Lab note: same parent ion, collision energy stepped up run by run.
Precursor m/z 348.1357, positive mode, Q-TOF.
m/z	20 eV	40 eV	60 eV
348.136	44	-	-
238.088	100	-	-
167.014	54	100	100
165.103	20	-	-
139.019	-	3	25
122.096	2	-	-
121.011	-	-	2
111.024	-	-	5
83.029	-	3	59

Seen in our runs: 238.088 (C12H13FNO3+) tops the low-energy scan, 167.014 (C8H4FO3+) tops the high-energy scan.
{"adduct": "[M+H]+", "formula": "C17H18FN3O4", "smiles": "CC(C)C(NC(=O)c1ccc(C(=O)O)cc1F)c1nc(C2CC2)no1"}
